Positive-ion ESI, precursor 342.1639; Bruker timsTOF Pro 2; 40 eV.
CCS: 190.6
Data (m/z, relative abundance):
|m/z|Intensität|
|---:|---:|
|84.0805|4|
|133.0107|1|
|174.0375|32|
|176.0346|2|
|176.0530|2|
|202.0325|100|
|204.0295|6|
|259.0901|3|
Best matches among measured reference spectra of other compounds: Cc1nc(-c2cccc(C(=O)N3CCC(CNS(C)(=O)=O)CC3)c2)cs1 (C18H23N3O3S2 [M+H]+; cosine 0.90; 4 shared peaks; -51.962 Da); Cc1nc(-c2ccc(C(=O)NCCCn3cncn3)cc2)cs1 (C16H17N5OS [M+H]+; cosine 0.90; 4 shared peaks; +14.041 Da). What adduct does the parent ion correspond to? [M+H]+. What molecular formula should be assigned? C19H23N3OS. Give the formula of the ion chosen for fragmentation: C19H24N3OS+. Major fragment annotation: 84.0805 C5H10N+. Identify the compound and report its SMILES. Cc1nc(-c2ccc(C(=O)N(C3CCNCC3)C3CC3)cc2)cs1.
